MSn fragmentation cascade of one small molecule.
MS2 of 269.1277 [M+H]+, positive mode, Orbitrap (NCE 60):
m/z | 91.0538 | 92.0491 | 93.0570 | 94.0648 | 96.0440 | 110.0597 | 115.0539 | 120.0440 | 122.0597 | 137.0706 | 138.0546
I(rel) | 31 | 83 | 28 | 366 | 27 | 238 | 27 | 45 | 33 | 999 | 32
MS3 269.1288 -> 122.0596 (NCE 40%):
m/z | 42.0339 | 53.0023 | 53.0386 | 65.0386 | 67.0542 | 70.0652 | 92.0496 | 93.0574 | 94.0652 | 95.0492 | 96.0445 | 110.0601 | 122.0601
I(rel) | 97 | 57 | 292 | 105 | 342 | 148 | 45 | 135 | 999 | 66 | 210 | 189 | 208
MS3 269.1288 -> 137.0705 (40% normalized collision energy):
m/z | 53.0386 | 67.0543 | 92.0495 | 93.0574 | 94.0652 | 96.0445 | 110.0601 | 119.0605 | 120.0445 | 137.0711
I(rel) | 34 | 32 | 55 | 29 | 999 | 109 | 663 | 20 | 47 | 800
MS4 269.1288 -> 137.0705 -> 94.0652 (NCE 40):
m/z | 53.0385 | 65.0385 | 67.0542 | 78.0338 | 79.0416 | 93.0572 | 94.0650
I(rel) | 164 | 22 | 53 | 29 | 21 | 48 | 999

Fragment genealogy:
C16H17N2O2+ -(C9H9NO)-> C7H8NO+
C16H17N2O2+ -(C9H8O)-> C7H9N2O+ -(CHNO)-> C6H8N+
Formula: C16H16N2O2
Smiles: Cc1ccc(C(=O)NC2c3ccccc3CC2O)cn1
